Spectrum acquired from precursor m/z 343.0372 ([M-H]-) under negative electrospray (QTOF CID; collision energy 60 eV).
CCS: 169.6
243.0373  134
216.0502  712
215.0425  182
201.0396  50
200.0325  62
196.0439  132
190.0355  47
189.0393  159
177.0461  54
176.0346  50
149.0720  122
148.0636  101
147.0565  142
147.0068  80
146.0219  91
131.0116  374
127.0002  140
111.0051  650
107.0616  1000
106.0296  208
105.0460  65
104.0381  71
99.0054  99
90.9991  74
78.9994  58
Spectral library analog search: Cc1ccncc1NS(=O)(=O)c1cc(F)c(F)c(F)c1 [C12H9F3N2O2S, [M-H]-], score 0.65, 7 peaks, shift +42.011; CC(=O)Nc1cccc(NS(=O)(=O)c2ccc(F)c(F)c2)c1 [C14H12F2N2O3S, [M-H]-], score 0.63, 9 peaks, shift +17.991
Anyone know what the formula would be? C14H11F3N2O3S
Structure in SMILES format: CC(=O)Nc1cccc(NS(=O)(=O)c2ccc(F)c(F)c2F)c1
